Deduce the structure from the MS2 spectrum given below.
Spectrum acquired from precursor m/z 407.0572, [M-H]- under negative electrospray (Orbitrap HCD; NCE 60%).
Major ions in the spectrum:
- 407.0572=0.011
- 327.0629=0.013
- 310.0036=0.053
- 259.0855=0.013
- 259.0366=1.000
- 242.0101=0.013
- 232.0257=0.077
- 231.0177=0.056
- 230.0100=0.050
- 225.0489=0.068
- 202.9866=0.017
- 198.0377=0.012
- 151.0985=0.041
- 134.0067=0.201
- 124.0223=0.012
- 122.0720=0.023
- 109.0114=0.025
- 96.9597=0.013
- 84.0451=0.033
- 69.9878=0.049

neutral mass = 408.0636
precursor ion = C18H19N2O3S3-
fragments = 310.0036 C13H12NO2S3-, 232.0257 C12H10NS2-, 134.0067 C7H4NS-
formula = C18H20N2O3S3
rdbe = 10
groups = amide; aniline nitrogen; sulfonamide; thioether; benzene ring; thiophene
smiles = CSc1ccccc1NS(=O)(=O)c1cc2c(s1)CCN(C(=O)C1CC1)C2
name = 5-CYCLOPROPANECARBONYL-N-[2-(METHYLSULFANYL)PHENYL]-4H,5H,6H,7H-THIENO[3,2-C]PYRIDINE-2-SULFONAMIDE
